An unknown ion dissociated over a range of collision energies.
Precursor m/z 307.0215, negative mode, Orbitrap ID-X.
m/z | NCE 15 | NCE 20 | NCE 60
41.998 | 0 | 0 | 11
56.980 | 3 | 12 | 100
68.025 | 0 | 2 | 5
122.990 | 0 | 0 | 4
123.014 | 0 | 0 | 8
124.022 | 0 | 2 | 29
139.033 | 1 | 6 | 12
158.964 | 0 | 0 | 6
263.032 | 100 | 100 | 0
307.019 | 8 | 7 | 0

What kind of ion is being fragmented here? [M-H]-. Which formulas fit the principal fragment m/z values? 263.032 C12H11N2OS2-; 139.033 C6H7N2S-; 124.022 C6H6NS-; 41.998 CNO-. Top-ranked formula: C13H12N2O3S2. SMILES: CC(=NNC(=O)Cc1cccs1)c1ccc(C(=O)O)s1.
